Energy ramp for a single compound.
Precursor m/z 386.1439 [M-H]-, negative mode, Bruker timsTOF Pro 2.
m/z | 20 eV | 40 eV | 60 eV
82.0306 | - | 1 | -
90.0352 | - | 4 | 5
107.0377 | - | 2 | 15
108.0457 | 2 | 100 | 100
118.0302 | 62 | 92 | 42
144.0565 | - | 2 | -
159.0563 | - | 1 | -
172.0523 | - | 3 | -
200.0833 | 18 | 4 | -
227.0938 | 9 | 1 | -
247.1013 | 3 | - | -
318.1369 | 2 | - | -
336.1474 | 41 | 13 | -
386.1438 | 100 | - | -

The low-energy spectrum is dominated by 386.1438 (C19H18F2N5O2-), the high-energy spectrum by 108.0457 (C6H6NO-).
Formula: C19H19F2N5O2
Name: 2-[4-(4-cyanopyridin-2-yl)piperazin-1-yl]-N-[2-(difluoromethoxy)phenyl]acetamide
Smiles: N#Cc1ccnc(N2CCN(CC(=O)Nc3ccccc3OC(F)F)CC2)c1
